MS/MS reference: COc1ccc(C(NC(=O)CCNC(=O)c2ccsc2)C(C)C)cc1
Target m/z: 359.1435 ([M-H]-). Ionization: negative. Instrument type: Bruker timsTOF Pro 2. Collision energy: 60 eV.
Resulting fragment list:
strong, > 30 %:
120.046	162.093 [C10H12NO-]
medium, 5–30 %:
118.029	131.050	162.056 [C9H8NO2-]
weak, ≤ 5 %:
82.997 [C4H3S-]	174.057 [C10H8NO2-]	190.086 [C11H12NO2-]
